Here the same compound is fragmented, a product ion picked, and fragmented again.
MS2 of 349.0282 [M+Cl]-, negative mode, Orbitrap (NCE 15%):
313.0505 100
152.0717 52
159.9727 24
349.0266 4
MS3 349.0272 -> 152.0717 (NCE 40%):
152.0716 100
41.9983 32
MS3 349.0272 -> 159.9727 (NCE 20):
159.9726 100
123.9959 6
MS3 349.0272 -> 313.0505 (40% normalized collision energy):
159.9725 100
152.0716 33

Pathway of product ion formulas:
C14H16Cl3N2O2- -(C6H6Cl3N)-> C8H10NO2-
C14H16Cl3N2O2- -(C8H12ClNO2)-> C6H4Cl2N-
C14H16Cl3N2O2- -(ClH)-> C14H15Cl2N2O2-
Chemical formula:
C14H16Cl2N2O2
Proposed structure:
O=C(N)C1CCCCC1C(=O)Nc1ccc(Cl)c(Cl)c1
What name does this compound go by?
Lu AF21934
